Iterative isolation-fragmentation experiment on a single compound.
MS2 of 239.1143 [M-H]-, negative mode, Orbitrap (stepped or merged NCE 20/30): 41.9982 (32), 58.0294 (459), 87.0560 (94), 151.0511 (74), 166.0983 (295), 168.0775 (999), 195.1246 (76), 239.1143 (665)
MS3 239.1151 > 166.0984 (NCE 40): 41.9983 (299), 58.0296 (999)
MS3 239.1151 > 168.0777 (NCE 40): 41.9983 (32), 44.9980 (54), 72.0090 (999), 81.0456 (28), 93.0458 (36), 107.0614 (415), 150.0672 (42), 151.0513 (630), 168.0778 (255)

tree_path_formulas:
C10H15N4O3- -(C2H3NO2)-> C8H12N3O-
C10H15N4O3- -(C3H5NO)-> C7H10N3O2-
Formula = C10H16N4O3
Class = Peptidomimetics / Hybrid peptides
Np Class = Amino acids and Peptides > Small peptides
Smiles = Cn1cncc1CC(NC(=O)CCN)C(=O)O
Name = Anserine
Reported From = Pyropia yezoensis, Caenorhabditis elegans
